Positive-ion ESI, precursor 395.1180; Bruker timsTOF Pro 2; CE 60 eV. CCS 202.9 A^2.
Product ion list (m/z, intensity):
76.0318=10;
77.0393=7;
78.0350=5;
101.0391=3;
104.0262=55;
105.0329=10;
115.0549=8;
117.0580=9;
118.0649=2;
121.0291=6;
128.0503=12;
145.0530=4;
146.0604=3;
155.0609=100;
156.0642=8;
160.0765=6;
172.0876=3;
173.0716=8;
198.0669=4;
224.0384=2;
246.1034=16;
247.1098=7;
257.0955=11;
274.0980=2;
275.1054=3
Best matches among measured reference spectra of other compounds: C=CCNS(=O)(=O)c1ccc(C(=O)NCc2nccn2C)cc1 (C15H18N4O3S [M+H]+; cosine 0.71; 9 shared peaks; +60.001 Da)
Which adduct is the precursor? [M+H]+
Which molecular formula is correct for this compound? C20H18N4O3S
Do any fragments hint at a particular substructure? 77.0393 = phenyl
Substance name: N-{[2,3'-bipyridin]-6'-yl}-4-(cyclopropylsulfamoyl)benzamide
Which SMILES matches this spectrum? O=C(Nc1ccc(-c2ccccn2)cn1)c1ccc(S(=O)(=O)NC2CC2)cc1
